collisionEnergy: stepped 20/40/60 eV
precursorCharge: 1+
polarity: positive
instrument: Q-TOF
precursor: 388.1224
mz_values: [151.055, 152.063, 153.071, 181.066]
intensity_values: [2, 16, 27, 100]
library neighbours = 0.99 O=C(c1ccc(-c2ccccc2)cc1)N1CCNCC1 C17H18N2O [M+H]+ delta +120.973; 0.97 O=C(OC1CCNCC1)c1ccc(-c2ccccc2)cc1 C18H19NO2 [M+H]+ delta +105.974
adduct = [M+H]+
neutral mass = 387.1140
candidate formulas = C14H27Cl2N3O3S (+0.3 ppm), C20H21NO5S (+2.8 ppm), C13H21F3N3O5P (-5.1 ppm), C10H23ClN7O5P (-9.2 ppm), C24H21NS2 (+9.3 ppm); 130 CHNOPSFCl formulas within 10 ppm
formula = C20H21NO5S
smiles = COC(=O)C1(NC(=O)c2ccc(-c3ccccc3)cc2)CCS(=O)(=O)CC1
